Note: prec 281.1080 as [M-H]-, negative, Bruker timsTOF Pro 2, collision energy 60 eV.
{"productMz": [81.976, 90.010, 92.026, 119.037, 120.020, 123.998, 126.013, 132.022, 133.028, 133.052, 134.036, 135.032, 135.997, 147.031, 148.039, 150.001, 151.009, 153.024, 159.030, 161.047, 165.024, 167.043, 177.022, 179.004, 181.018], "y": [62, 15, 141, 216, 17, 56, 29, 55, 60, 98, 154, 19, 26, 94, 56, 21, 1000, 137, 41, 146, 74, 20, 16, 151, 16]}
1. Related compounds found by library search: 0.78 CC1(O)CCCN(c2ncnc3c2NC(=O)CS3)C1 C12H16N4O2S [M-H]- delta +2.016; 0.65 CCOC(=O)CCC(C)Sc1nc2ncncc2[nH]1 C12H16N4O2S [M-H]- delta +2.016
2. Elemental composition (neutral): C12H18N4O2S
3. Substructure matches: lactam; alcohol; thioether; pyrimidine
4. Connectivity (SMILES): CCC(O)(CC)CNc1ncnc2c1NC(=O)CS2
5. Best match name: 4-[(2-ethyl-2-hydroxybutyl)amino]-5H,6H,7H-pyrimido[4,5-b][1,4]thiazin-6-one
